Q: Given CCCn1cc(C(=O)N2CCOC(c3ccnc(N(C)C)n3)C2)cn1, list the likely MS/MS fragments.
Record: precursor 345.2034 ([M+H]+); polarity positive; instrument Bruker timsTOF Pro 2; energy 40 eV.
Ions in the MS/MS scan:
{"mz": [95.0246, 124.0872, 137.0714, 138.0687, 166.0982, 180.1138],
 "intensity": [58, 3, 100, 21, 43, 59],
 "assignment": ["C4H3N2O+", "C6H10N3+", "C7H9N2O+", "", "C8H12N3O+", "C9H14N3O+"]}
CCS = 187.7
